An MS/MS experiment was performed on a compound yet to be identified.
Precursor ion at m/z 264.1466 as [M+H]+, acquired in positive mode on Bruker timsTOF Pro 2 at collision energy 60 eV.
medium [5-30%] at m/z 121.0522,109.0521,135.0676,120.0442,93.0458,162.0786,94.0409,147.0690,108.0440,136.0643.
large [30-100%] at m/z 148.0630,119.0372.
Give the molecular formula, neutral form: C12H17N5O2. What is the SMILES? CC1(C)CN(c2ncnc3[nH]ncc23)CC(CO)O1.
